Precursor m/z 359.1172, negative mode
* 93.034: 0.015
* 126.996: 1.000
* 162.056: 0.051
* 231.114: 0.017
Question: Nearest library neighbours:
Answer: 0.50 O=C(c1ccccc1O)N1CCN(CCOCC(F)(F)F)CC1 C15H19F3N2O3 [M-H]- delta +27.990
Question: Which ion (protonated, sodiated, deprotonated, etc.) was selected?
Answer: [M-H]-
Question: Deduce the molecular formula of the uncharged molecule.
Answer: C19H21ClN2O3
Question: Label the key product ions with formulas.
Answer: 162.056 C9H8NO2-, 126.996 C6H4ClO-
Question: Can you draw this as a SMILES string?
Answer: O=C(c1ccccc1O)N1CCN(CCOc2ccc(Cl)cc2)CC1
Question: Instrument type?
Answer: Bruker timsTOF Pro 2
Question: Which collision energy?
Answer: 40 eV
Question: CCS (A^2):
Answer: 192.2
